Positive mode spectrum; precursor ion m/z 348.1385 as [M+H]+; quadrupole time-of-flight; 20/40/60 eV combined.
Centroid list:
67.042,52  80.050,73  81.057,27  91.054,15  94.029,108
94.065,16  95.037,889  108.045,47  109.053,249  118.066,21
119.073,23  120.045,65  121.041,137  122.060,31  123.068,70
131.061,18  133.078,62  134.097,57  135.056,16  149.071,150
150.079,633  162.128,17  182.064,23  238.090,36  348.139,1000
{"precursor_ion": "C17H22N3O3S+", "formula": "C17H21N3O3S", "groups": "aniline nitrogen, sulfonamide, benzene ring, pyridine", "name": "N,N,2-trimethyl-5-({3-methyl-1H,2H,3H-pyrido[2,3-b][1,4]oxazin-1-yl}sulfonyl)aniline", "smiles": "n1cccc2c1OC(C)CN2S(=O)(=O)c1ccc(C)c(N(C)C)c1"}
